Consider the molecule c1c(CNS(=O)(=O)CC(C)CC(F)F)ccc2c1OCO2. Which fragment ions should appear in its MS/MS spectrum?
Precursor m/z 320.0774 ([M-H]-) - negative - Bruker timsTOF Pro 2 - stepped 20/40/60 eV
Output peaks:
64.970 3 HO2S-
91.019 5 C6H3O-
120.046 10 C7H6NO-
121.029 3 C7H5O2-
214.018 100 C8H8NO4S-
215.027 4 C8H9NO4S-
300.072 20 C13H15FNO4S-
320.078 37 C13H16F2NO4S-
CCS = 176.7
